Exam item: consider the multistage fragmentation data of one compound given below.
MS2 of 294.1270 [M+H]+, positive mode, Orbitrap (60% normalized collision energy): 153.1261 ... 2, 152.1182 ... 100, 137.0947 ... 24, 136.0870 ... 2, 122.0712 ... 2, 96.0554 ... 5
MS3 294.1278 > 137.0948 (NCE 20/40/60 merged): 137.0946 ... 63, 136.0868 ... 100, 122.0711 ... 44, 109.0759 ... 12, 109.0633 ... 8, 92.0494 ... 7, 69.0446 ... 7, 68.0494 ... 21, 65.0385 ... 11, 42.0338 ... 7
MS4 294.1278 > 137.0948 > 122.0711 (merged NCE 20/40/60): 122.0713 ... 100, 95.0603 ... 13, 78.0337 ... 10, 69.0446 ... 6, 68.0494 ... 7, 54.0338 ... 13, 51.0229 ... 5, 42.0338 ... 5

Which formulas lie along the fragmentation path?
C14H20N3O2S+ -(C7H9O2S)-> C7H11N3+ -(CH3)-> C6H8N3+
Q: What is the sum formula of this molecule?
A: C14H19N3O2S
Q: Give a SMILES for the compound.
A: Cn1nc(C(C)(C)C)cc1NS(=O)(=O)c1ccccc1
Q: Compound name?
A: N-(3-tert-butyl-1-methyl-1H-pyrazol-5-yl)benzenesulfonamide
